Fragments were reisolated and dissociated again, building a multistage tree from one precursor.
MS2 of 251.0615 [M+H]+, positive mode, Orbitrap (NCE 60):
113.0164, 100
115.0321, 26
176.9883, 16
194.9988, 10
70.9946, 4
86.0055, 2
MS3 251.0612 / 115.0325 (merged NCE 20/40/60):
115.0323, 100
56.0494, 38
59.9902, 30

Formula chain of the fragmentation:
C8H16N2O3PS+, minus C4H9O3P gives C4H7N2S+
- Assigned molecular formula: C8H15N2O3PS
- What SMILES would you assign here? CCOP(=O)(Cc1csc(N)n1)OCC
